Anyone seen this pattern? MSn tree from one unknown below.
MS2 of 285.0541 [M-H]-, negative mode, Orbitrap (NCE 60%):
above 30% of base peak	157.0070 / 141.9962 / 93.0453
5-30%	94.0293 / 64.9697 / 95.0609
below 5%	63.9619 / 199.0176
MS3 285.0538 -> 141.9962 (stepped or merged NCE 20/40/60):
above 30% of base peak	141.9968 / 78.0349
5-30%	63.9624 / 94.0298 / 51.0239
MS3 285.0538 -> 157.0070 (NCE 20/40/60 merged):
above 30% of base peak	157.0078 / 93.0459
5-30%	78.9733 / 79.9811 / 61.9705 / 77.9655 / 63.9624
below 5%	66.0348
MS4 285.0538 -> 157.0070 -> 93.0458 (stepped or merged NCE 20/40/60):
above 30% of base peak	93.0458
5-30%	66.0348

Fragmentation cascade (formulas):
C11H13N2O5S- -(C6H9NO3)-> C5H4NO2S-
C11H13N2O5S- -(C6H8O3)-> C5H5N2O2S-
- Give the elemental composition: C11H14N2O5S
- Proposed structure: O=C(O)CC1CN(S(=O)(=O)c2cccnc2)CCO1
